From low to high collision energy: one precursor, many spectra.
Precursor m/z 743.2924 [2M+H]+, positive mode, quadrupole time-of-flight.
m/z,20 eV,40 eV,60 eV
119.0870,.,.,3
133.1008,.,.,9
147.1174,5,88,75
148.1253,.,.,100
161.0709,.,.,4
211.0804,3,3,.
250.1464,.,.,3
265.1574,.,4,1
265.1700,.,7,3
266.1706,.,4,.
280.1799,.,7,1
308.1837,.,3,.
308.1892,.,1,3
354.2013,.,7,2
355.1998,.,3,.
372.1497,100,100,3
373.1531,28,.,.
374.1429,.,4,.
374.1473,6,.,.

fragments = 148.1253 C11H16+; 147.1174 C11H15+
formula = C18H21N5O2S
smiles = Cc1c(C)c(C)c(S(=O)(=O)Nc2cccc(-c3nnn[nH]3)c2)c(C)c1C
name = 2,3,4,5,6-pentamethyl-N-[3-(1H-1,2,3,4-tetrazol-5-yl)phenyl]benzene-1-sulfonamide
